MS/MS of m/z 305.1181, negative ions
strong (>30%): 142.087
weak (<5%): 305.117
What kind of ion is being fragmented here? [M-H]-
Predicted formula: C12H22N2O5S
Which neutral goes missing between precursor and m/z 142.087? C5H9NO3S
Resolved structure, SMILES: CC1CN(C(=O)NCC(C)S(C)(=O)=O)CCC1C(=O)O
Which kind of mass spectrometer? Bruker timsTOF Pro 2
Collision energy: 20 eV
CCS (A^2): 165.4
